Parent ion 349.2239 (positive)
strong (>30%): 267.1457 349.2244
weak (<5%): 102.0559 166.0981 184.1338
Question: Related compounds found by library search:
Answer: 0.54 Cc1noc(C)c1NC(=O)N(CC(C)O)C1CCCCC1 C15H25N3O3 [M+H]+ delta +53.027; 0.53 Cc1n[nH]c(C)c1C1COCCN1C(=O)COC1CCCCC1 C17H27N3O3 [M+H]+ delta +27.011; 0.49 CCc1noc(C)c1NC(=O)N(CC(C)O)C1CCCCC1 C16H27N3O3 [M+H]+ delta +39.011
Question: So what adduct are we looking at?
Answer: [M+H]+
Question: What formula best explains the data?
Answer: C18H28N4O3
Question: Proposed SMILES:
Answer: CN(C)c1nccc(C2CN(C(=O)COC3CCCCC3)CCO2)n1
Question: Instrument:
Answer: Bruker timsTOF Pro 2
Question: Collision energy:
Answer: 20 eV
Question: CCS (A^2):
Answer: 184.8
